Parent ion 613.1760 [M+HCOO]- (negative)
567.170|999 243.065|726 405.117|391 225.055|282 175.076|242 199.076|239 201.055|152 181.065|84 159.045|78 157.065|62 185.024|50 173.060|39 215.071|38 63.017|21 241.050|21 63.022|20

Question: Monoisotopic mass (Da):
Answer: 568.1792
Question: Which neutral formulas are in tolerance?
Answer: C24H25FN10O4S (+2.3 ppm), C26H32O14 (-2.5 ppm), C19H25F5N10O3S (+4.6 ppm); 349 CHNOPSFCl formulas within 5 ppm
Question: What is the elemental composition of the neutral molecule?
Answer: C26H32O14
Question: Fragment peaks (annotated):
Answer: 567.170 C26H31O14-, 405.117 C20H21O9-, 243.065 C14H11O4-
Question: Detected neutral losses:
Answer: CH2O2 (formic acid from the adduct) to 567.170
Question: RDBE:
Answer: 11
Question: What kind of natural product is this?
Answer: Shikimates and Phenylpropanoids > Stilbenoids
Question: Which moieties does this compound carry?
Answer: phenol; alcohol; glycoside; benzene ring
Question: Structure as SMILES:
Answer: OCC1OC(Oc2cc(O)cc(C=Cc3ccc(OC4OC(CO)C(O)C(O)C4O)cc3O)c2)C(O)C(O)C1O
Question: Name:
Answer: Mulberroside A
Question: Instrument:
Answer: Orbitrap ID-X
Question: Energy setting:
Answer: merged NCE 15/20/60
